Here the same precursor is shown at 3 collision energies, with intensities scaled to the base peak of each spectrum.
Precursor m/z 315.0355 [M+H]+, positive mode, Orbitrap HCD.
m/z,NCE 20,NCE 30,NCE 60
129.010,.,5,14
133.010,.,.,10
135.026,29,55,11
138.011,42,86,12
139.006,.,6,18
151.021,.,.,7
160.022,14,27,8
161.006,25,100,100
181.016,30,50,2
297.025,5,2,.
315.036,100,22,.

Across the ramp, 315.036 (C16H12ClN2OS+) is the base peak at the low end and 161.006 (C9H5OS+) at the high end.
FORMULA	C16H11ClN2OS
SMILES	O=C(NN=Cc1cccc(Cl)c1)c1csc2ccccc12
